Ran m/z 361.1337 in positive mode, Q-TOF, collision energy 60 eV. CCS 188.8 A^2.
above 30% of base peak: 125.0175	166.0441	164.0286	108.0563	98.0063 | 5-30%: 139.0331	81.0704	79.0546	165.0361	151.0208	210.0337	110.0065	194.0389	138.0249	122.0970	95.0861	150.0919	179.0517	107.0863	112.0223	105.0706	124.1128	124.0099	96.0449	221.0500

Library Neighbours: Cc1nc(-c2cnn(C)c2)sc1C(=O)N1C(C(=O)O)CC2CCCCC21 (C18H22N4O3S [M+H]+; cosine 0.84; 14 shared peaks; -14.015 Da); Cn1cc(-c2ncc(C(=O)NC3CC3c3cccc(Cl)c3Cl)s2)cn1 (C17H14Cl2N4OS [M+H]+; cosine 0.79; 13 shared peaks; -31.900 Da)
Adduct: [M+H]+
Neutral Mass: 360.1256
Candidate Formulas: C10H26ClN6O2PS (0.0 ppm), C17H20N4O3S (+2.3 ppm), C14H30ClO4PS (-7.4 ppm), C16H25Cl2F3O (+8.2 ppm), C9H18F6N4O4 (+8.9 ppm); 97 CHNOPSFCl formulas within 10 ppm
Formula: C17H20N4O3S
Name: 1-[2-(1-methyl-1H-pyrazol-4-yl)-1,3-thiazole-5-carbonyl]-octahydro-1H-indole-2-carboxylic acid
Smiles: Cn1cc(-c2ncc(C(=O)N3C(C(=O)O)CC4CCCCC43)s2)cn1
